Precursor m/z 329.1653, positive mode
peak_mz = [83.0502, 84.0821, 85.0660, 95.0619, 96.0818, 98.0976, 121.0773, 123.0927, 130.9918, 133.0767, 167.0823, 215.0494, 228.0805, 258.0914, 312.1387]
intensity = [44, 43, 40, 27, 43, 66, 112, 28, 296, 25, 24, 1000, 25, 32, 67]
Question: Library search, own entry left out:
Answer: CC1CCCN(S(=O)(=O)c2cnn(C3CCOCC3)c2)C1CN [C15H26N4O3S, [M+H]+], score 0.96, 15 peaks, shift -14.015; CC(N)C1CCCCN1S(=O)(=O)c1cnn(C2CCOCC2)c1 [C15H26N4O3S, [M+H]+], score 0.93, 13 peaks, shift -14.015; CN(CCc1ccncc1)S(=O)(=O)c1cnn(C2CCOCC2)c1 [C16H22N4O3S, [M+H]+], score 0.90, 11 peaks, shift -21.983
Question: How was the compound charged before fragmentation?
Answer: [M+H]+
Question: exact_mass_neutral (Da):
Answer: 328.1569
Question: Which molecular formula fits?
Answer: C14H24N4O3S
Question: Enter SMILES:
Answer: N1(S(=O)(=O)c2cnn(C3CCOCC3)c2)CCCCC1CN
Question: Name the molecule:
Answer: 1-(1-{[1-(oxan-4-yl)-1H-pyrazol-4-yl]sulfonyl}piperidin-2-yl)methanamine
Question: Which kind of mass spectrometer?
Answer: Bruker timsTOF Pro 2
Question: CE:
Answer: 40 eV
Question: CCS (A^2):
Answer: 185.1
